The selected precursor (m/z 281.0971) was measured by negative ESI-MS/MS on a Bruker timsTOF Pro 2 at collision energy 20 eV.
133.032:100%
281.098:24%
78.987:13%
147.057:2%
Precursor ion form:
[M-H]-
What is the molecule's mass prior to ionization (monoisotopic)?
282.1038
Formulas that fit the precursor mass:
C13H18N2O3S (+2.0 ppm), C10H19FN2O4S (-2.1 ppm), C12H20ClFO4 (+3.4 ppm), C12H23ClO3S (-4.5 ppm), C9H18N2O8 (-6.9 ppm); 31 CHNOPSFCl formulas within 10 ppm
Determine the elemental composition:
C13H18N2O3S
Which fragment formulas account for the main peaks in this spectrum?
133.032 C5H9O2S-, 78.987 CH3O2S-
Ring/double-bond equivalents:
6
SMILES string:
CC(NC(=O)C1(S(C)(=O)=O)CCC1)c1cccnc1
Compound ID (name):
1-methanesulfonyl-N-[1-(pyridin-3-yl)ethyl]cyclobutane-1-carboxamide
